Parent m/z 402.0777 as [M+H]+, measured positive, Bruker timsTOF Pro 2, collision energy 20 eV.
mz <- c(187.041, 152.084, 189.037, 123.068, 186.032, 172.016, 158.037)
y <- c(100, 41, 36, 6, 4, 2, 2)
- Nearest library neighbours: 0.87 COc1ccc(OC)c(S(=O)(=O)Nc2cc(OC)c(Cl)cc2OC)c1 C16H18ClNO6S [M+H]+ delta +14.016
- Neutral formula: C17H20ClNO6S
- If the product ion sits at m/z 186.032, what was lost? C9H12O4S
- Rings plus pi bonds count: 8
- Output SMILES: COc1cc(S(=O)(=O)Nc2cc(OC)c(Cl)cc2OC)c(OC)cc1C
